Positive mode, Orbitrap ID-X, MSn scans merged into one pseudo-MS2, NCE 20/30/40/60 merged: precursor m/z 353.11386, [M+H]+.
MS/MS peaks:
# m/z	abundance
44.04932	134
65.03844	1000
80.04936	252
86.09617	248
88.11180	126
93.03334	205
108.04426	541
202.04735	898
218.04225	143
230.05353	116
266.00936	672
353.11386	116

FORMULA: C14H19F3N2O3S
GROUPS: amide, sulfonamide, benzene ring, trifluoromethyl
SMILES: CCCCN(C)S(=O)(=O)c1ccc(NC(=O)CC(F)(F)F)cc1
